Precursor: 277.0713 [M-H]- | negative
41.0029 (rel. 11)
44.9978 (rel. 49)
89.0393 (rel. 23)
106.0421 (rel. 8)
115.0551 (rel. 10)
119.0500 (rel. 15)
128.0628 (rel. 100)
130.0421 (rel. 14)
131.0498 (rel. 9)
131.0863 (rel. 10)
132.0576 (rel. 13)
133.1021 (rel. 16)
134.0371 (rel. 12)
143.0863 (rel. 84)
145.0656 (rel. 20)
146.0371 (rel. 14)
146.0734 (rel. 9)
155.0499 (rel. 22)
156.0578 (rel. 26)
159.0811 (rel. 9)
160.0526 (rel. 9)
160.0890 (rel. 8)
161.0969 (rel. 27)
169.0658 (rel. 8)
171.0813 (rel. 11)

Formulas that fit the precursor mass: C12H16F2O3S (-0.9 ppm), C14H14O6 (-1.7 ppm), C6H16ClFN4O5 (-2.7 ppm), C15H15FO2S (+3.2 ppm), C10H11ClN8 (-3.4 ppm); 19 CHNOPSFCl formulas within 5 ppm
Which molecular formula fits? C14H14O6
Key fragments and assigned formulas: 161.0969 C11H13O-; 156.0578 C11H8O-; 143.0863 C11H11-; 128.0628 C10H8-; 44.9978 CHO2-
IHD? 8
Natural-product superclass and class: Terpenoids > Monoterpenoids
Connectivity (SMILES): CCC1C(=O)OC23C=CC4C(C(=O)O)=COC(OC12)C43
Title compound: beta-Dihydroplumericinic acid
Reported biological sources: Himatanthus phagedaenicus
Which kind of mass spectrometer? Orbitrap ID-X
Collision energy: 60% (normalized)
